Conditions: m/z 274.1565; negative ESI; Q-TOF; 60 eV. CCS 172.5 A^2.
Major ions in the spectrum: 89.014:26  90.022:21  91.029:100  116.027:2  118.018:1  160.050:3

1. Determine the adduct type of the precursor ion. [M-H]-
2. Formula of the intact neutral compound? C15H21N3O2
3. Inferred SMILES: CC(C)(C)C1OCCC1CNC(=O)c1ccc(C#N)[nH]1
4. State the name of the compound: N-{[(2S,3R)-2-tert-butyloxolan-3-yl]methyl}-5-cyano-1H-pyrrole-2-carboxamide
